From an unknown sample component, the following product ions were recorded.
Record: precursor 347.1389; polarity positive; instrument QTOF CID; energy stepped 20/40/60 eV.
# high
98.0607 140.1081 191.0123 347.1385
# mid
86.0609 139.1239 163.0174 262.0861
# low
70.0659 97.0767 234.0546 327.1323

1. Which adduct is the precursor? [M+H]+
2. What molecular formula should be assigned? C16H18F4N2O2
3. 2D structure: CC(CCN1CCCC1=O)NC(=O)c1cc(C(F)(F)F)ccc1F
4. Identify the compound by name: 2-fluoro-N-[4-(2-oxopyrrolidin-1-yl)butan-2-yl]-5-(trifluoromethyl)benzamide
